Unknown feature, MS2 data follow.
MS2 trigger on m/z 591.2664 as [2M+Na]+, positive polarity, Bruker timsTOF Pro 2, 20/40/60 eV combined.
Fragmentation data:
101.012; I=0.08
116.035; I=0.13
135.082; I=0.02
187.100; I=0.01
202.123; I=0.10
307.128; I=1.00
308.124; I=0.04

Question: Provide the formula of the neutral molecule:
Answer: C14H16N6O
Question: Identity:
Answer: N-[(2-methoxy-5-methylphenyl)methyl]-N-methyl-[1,2,3,4]tetrazolo[1,5-b]pyridazin-6-amine
Question: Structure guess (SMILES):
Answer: COc1ccc(C)cc1CN(C)c1ccc2nnnn2n1
